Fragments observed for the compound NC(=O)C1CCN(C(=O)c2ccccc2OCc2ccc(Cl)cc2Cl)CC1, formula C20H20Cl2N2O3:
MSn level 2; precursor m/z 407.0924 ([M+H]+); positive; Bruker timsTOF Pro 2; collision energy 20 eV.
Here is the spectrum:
strong (>30%): 129.1028 [C6H13N2O+] 158.9771 [C7H5Cl2+] 407.0936 [C20H21Cl2N2O3+]
medium (5-30%): 112.0763 [C6H10NO+] 127.0874 [C6H11N2O+] 155.0822 [C7H11N2O2+] 278.9982 [C14H9Cl2O2+]
CCS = 190.4
